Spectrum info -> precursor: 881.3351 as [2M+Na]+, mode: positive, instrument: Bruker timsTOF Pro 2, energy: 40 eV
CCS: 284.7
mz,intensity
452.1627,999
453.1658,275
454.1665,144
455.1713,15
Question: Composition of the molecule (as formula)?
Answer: C22H27N3O4S
Question: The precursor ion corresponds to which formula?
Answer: C44H54N6NaO8S2+
Question: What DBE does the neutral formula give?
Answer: 11
